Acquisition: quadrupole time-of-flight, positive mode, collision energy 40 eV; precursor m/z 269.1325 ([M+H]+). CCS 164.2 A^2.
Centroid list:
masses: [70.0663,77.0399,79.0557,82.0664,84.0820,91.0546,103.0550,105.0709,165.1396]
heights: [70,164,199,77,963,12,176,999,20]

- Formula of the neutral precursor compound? C13H20N2O2S
- Structure, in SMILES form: Cc1ccc(C)c(S(=O)(=O)NCC2CCCN2)c1
